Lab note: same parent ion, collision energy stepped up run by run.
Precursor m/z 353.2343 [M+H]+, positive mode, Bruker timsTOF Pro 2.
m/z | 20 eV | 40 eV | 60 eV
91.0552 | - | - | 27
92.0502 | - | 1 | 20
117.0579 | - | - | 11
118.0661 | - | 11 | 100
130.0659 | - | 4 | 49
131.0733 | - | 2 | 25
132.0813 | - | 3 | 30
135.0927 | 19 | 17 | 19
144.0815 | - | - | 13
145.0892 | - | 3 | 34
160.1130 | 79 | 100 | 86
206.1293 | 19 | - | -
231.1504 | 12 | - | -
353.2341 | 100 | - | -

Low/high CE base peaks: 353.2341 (C21H29N4O+) / 118.0661 (C8H8N+).
1. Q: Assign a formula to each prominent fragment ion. 231.1504 C14H19N2O+; 206.1293 C11H16N3O+; 160.1130 C11H14N+; 145.0892 C10H11N+; 144.0815 C10H10N+; 135.0927 C8H11N2+; 132.0813 C9H10N+; 131.0733 C9H9N+
2. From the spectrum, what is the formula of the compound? C21H28N4O
3. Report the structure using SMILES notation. C(CC(=O)NCc1cccnc1N(C)C)N1c2ccccc2CCC1C
